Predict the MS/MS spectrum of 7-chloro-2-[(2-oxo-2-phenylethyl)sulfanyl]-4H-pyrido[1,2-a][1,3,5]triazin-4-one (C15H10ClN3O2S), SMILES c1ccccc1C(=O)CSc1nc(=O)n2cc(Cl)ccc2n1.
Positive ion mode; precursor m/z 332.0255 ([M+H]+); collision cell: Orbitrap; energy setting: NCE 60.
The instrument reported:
211.9680 75 C7H3ClN3OS+
186.9726 54
158.9775 21
130.0050 38
105.0331 999 C7H5O+
103.0538 25 C8H7+
95.0487 340
91.0538 85 C7H7+
77.0382 47 C6H5+
53.0383 39
